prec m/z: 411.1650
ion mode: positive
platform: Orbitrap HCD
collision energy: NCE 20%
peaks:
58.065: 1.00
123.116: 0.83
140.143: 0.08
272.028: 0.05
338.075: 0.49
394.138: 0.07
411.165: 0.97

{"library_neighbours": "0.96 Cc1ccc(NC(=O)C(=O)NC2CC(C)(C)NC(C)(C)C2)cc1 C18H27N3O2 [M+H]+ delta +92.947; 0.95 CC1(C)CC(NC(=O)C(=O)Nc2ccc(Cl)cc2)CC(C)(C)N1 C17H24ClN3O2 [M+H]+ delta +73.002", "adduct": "[M+H]+", "formula": "C20H31BrN2O2", "precursor_ion": "C20H32BrN2O2+", "smiles": "CC(C)c1ccc(OCC(=O)NC2CC(C)(C)NC(C)(C)C2)c(Br)c1"}
